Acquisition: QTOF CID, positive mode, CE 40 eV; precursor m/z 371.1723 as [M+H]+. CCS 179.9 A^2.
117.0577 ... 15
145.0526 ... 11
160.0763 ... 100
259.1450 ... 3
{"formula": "C19H22N4O4", "fragments": "160.0763 C10H10NO+, 117.0577 C8H7N+", "smiles": "COc1ccc2c(ccn2CC(=O)N2CC(OC)CC2c2nnc(C)o2)c1"}
